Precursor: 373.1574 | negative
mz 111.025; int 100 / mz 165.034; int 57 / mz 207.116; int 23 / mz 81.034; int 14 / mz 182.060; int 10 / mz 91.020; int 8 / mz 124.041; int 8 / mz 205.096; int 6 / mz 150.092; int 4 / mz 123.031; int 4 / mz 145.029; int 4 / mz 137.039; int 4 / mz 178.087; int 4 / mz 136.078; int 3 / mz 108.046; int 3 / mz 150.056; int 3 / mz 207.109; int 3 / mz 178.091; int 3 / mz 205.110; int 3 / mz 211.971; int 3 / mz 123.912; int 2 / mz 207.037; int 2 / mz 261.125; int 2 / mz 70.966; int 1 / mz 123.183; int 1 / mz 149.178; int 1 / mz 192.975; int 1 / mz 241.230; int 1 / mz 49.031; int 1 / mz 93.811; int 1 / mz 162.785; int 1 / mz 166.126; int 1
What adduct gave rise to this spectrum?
[M-H]-
Composition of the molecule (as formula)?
C20H23FN2O4
Give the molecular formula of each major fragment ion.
205.096 C11H13N2O2-, 150.092 C9H12NO-, 123.031 C6H5NO2-, 111.025 C6H4FO-, 81.034 C5H5O-
Calc. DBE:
10
Annotated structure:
Cc1occc1C(=O)NC1CCN(C(=O)C(C)Oc2cccc(F)c2)CC1
Which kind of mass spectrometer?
Bruker timsTOF Pro 2
Energy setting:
40 eV
Collision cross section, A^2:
196.7
